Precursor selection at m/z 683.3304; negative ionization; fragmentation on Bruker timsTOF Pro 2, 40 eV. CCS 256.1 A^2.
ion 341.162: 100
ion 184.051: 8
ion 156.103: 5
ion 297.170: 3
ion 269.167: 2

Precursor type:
[2M-H]-
Formula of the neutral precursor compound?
C18H22N4O3
Elucidated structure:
O=C(O)CCC1CCCCN1C(=O)Cn1cc(-c2ccccc2)nn1
